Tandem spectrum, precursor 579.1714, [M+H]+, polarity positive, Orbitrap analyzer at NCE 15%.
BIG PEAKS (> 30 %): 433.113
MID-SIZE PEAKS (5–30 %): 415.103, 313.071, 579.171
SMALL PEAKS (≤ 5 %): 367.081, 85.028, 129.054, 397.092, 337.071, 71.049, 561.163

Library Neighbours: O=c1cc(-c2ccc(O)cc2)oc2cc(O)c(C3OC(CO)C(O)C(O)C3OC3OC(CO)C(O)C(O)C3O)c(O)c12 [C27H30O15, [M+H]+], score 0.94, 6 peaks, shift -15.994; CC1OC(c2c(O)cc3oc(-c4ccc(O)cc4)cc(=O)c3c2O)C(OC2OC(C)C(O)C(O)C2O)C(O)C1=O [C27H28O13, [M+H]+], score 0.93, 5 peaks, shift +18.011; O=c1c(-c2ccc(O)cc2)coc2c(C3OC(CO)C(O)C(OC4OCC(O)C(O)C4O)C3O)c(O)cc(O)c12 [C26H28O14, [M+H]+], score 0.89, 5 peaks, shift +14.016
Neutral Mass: 578.1636
Formula: C27H30O14
Neutral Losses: C6H10O4 (an anhydro-deoxyhexose) to 433.113
Np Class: Shikimates and Phenylpropanoids / Flavonoids
Groups: phenol; alcohol; glycoside; benzene ring
Smiles: CC1OC(OC2C(c3c(O)cc4oc(-c5ccc(O)cc5)cc(=O)c4c3O)OC(CO)C(O)C2O)C(O)C(O)C1O
Name: isovitexin 2''-O-rhamnoside
Reported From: Tripterospermum japonicum, Tripterospermum chinense, Crataegus pinnatifida and 1 more
